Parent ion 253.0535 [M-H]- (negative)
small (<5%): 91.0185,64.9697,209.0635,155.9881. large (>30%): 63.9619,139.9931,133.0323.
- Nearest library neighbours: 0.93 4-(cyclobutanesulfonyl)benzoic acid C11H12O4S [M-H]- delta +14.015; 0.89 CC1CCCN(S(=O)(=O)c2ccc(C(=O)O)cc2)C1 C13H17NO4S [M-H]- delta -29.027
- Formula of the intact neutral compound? C12H14O4S
- Determine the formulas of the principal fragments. 139.9931 C6H4O2S-; 133.0323 C5H9O2S-; 91.0185 C6H3O-; 64.9697 HO2S-; 63.9619 O2S-
- Write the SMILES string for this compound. O=C(O)c1ccc(S(=O)(=O)C2CCCC2)cc1
- Instrument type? Orbitrap ID-X
- CE: 60% (normalized)
